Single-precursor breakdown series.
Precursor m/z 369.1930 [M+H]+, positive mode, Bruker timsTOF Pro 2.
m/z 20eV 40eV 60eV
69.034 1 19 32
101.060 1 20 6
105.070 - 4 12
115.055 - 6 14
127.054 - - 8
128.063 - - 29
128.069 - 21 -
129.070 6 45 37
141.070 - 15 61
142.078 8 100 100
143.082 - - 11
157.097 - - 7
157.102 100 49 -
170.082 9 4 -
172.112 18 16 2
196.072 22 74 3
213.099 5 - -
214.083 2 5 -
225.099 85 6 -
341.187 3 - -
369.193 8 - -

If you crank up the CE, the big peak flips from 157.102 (C12H13+) to 142.078 (C11H10+).
Question: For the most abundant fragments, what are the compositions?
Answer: 225.099 C9H13N4O3+, 196.072 C8H10N3O3+, 172.112 C12H14N+, 157.102 C12H13+, 142.078 C11H10+, 141.070 C11H9+, 129.070 C10H9+, 128.063 C10H8+
Question: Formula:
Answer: C20H24N4O3
Question: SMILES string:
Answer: c1ccc(C2=CCN(C(=O)c3cn(C4COCC4OC)nn3)CC2)c(C)c1
